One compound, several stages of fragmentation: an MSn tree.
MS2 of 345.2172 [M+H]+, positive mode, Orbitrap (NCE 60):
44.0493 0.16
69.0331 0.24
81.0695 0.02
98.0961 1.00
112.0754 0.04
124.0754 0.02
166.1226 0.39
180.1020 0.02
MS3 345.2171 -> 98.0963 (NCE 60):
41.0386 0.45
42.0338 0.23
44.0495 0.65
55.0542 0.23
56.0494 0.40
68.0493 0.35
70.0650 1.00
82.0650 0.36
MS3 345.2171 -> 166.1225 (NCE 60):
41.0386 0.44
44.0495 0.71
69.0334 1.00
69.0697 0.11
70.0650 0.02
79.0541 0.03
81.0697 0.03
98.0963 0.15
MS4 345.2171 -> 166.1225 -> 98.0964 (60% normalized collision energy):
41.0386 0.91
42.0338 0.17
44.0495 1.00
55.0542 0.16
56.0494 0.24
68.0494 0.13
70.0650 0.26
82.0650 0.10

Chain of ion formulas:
C20H29N2O3+ -(C14H17NO3)-> C6H12N+
C20H29N2O3+ -(C10H13NO2)-> C10H16NO+ -(C4H4O)-> C6H12N+
Formula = C20H28N2O3
Smiles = C1CCC(COc2ccc(C(=O)NC(C)C)cc2)CN1C(=O)C1CC1
Name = 4-[(1-CYCLOPROPANECARBONYLPIPERIDIN-3-YL)METHOXY]-N-(PROPAN-2-YL)BENZAMIDE
